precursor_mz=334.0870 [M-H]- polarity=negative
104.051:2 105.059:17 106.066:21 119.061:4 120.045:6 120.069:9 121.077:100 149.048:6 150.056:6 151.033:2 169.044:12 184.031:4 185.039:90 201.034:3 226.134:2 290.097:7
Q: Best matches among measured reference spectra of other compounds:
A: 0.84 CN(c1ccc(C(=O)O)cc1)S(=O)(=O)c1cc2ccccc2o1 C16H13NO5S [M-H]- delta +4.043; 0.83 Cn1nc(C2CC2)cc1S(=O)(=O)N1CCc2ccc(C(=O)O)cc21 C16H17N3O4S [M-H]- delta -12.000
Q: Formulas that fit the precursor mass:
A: C15H17N3O4S (+0.9 ppm), C8H14F5N7S (-2.6 ppm), C11H21F3NO3PS (+3.3 ppm), C10H18ClN7O2S (+3.4 ppm), C10H23FNO6PS (-7.5 ppm); 75 CHNOPSFCl formulas within 10 ppm
Q: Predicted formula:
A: C15H17N3O4S
Q: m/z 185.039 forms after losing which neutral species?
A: C8H7NO2
Q: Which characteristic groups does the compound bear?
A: carboxylic acid, aniline nitrogen, sulfonamide, benzene ring, imidazole
Q: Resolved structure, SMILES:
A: C1CCn2c(S(=O)(=O)N(C)c3ccc(C(=O)O)cc3)cnc2C1
Q: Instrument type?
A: Bruker timsTOF Pro 2
Q: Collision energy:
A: 40 eV
Q: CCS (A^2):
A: 174.7
